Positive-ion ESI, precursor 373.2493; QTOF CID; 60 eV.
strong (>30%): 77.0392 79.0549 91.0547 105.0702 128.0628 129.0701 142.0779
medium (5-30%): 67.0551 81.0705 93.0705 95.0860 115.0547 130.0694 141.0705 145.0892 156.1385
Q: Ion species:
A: [M+H]+
Q: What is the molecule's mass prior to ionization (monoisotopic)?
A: 372.2413
Q: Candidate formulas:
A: C15H32N8OS (+0.1 ppm), C22H32N2O3 (+2.0 ppm), C17H33ClN6O (+4.3 ppm), C17H32F4N2O2 (+5.5 ppm), C17H30F2N6O (-7.8 ppm); 30 CHNOPSFCl formulas within 10 ppm
Q: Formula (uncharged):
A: C22H32N2O3
Q: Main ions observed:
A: 91.0547 C7H7+; 79.0549 C6H7+; 77.0392 C6H5+
Q: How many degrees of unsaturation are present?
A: 8
Q: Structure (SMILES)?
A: CCC1(CNC(=O)N2CC(COC)(C3CCC3)C2)OCCc2ccccc21
